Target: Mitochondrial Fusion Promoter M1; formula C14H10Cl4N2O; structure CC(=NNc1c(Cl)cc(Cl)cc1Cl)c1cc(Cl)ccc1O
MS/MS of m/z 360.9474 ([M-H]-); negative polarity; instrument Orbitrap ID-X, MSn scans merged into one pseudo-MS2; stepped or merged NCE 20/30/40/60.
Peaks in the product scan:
mz,intensity,formula
65.9984,10,
74.0035,4,
116.0141,9,C7H2NO-
151.9907,100,C7H3ClNO-
193.9331,17,C6H3Cl3N-
288.9926,3,C14H7Cl2N2O-
324.9695,16,C14H8Cl3N2O-
360.9457,8,C14H9Cl4N2O-
